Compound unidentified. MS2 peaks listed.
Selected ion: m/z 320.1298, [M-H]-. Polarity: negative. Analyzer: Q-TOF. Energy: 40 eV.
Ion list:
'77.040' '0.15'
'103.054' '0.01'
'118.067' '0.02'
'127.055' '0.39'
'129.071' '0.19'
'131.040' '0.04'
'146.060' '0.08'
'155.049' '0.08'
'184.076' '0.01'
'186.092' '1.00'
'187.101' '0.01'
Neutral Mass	321.1365
Precursor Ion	C20H18NO3-
Formula	C20H19NO3
Rdbe	12
Smiles	CN(Cc1ccc(C(=O)O)cc1)C(=O)C1C2Cc3ccccc3C21
